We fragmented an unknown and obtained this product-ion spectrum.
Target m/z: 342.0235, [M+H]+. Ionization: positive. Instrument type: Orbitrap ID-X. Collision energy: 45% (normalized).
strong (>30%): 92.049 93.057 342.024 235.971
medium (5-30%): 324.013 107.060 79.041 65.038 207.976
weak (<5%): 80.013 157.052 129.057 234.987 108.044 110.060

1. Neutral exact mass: 341.0164
2. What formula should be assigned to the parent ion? C16H13BrN3O+
3. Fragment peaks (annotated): 324.013 C16H11BrN3+; 93.057 C6H7N+; 92.049 C6H6N+
4. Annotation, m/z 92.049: C6H6N+
5. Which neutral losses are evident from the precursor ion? H2O (water) to 324.013
6. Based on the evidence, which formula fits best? C16H12BrN3O
7. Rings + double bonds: 12
8. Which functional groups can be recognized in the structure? benzene ring, pyridine, aryl bromide
9. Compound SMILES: c1cc(Br)cc(-c2ccc(=O)n(Cc3cccnc3)n2)c1
